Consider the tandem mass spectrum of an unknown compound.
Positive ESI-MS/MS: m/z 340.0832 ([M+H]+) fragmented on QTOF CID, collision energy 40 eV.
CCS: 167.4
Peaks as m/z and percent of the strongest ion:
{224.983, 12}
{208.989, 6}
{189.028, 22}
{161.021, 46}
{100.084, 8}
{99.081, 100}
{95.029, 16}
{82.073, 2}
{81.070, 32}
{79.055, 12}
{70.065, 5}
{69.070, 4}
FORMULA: C13H16F3NO4S
SMILES: CC(NS(=O)(=O)c1cccc(OC(F)(F)F)c1)C1CCCO1
